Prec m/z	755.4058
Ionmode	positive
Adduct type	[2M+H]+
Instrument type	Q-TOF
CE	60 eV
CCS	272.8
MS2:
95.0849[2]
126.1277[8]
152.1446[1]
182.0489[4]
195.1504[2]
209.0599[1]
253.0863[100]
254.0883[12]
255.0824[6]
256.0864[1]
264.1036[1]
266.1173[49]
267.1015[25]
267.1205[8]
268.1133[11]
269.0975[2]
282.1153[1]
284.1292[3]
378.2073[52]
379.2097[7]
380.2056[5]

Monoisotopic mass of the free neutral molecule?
377.1982
What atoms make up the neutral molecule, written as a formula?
C19H28ClN5O
Major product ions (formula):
267.1015 C12H16ClN4O+, 126.1277 C8H16N+
2D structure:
CN1CCN(C(=O)c2nc(N3CCCC3)ncc2Cl)C2(CCCCC2)C1
